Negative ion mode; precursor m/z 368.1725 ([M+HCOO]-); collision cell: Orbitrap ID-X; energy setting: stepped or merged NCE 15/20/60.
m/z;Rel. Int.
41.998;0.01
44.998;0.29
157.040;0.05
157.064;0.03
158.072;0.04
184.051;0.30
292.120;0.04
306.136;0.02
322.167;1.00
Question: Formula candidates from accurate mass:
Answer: C14H26FNO6 (-0.4 ppm), C18H21N5O (-1.0 ppm), C10H25N7O3S (+1.0 ppm), C13H21F4N5 (+3.1 ppm), C17H25NO5 (+3.2 ppm); 11 CHNOPSFCl formulas within 5 ppm
Question: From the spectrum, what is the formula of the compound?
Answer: C18H21N5O
Question: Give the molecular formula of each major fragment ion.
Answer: 322.167 C18H20N5O-; 292.120 C16H14N5O-; 184.051 C10H6N3O-; 158.072 C9H8N3-
Question: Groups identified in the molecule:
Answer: amide; benzene ring; pyrazole
Question: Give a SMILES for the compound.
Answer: CC(C)(C)c1nn(C)cc1C(=O)Nc1cccc(-c2cn[nH]c2)c1
